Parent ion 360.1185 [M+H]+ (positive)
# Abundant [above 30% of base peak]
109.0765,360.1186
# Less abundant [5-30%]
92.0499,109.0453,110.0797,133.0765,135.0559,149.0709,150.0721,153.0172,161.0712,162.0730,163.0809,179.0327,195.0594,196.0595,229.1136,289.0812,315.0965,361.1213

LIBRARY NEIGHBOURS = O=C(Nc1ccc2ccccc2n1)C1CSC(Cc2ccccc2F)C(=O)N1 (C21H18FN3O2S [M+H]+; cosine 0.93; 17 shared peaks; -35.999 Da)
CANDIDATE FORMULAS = C18H15F6N (+1.0 ppm), C18H18FN3O2S (+2.4 ppm), C19H19FNO3P (+7.1 ppm); 94 CHNOPSFCl formulas within 10 ppm
FORMULA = C18H18FN3O2S
FRAGMENTS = 133.0765 C8H9N2+; 109.0765 C6H9N2+; 92.0499 C6H6N+
SMILES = Cc1ccc(NC(=O)C2CSC(Cc3ccccc3F)C(=O)N2)nc1
INSTRUMENT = Bruker timsTOF Pro 2
COLLISION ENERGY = 20/40/60 eV combined
CCS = 186.3
